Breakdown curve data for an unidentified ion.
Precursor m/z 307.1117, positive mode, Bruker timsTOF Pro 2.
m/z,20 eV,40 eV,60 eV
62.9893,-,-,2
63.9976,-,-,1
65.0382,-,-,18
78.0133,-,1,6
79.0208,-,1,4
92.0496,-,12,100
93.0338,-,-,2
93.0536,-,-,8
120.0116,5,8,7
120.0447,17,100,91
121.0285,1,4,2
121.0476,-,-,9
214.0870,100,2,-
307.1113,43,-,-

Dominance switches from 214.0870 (C13H12NO2+) to 92.0496 (C6H6N+) across the collision energy range.
adduct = [M+H]+
fragments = 214.0870 C13H12NO2+, 120.0447 C7H6NO+, 92.0496 C6H6N+, 65.0382 C5H5+
formula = C15H18N2O3S
smiles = C#CCCCC(=O)Nc1ccc(C(=O)N=S(C)(C)=O)cc1
name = N-[dimethyl(oxo)-lambda6-sulfanylidene]-4-(hex-5-ynamido)benzamide
